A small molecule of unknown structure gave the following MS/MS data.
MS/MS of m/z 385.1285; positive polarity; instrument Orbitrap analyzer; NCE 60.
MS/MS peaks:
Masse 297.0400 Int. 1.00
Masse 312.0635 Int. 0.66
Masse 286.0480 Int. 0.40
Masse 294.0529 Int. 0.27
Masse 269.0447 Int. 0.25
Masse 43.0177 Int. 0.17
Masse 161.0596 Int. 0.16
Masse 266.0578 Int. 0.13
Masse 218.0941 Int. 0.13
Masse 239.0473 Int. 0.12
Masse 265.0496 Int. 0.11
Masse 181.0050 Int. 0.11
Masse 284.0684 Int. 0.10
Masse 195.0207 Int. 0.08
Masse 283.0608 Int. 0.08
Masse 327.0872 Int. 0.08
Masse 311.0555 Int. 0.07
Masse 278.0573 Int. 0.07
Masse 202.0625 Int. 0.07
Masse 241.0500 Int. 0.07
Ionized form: [M+H]+
Neutral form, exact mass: 384.1209
Which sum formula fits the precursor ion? C21H21O7+
Write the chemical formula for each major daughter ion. 312.0635 C17H12O6+; 297.0400 C16H9O6+; 294.0529 C17H10O5+; 286.0480 C15H10O6+; 269.0447 C15H9O5+; 266.0578 C16H10O4+; 265.0496 C16H9O4+; 43.0177 C2H3O+
m/z 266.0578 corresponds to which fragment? C16H10O4+
Which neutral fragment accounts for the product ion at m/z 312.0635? C4H9O
Formula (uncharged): C21H20O7
Total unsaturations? 12
Q: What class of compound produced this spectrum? 1-benzopyrans
Functional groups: phenol; methoxy; benzene ring
What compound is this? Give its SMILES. COc1c2c(c(O)c3c(=O)c4c(OC)cccc4oc13)C1CCCC(C)(O2)O1
